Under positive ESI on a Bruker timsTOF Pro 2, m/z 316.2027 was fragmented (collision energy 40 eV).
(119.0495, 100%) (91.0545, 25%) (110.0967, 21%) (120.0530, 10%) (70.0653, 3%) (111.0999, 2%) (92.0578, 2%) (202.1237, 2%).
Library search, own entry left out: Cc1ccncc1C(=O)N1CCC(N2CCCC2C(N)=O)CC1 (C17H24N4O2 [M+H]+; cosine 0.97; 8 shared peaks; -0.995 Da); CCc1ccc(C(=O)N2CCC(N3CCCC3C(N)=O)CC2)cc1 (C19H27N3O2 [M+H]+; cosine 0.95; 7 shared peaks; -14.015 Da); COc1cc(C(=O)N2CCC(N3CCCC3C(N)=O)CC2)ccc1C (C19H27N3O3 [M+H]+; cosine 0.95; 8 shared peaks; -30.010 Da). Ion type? [M+H]+. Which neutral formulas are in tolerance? C18H25N3O2 (+2.4 ppm), C16H30NO3P (-2.9 ppm), C8H23F2N9O2 (+3.6 ppm), C15H29N3O2S (-8.3 ppm); 18 CHNOPSFCl formulas within 10 ppm. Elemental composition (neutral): C18H25N3O2. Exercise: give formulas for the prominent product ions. 119.0495 C8H7O+; 110.0967 C7H12N+; 91.0545 C7H7+. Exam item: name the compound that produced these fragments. 1-[1-(2-methylbenzoyl)piperidin-4-yl]pyrrolidine-2-carboxamide. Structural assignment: Cc1ccccc1C(=O)N1CCC(N2CCCC2C(N)=O)CC1.
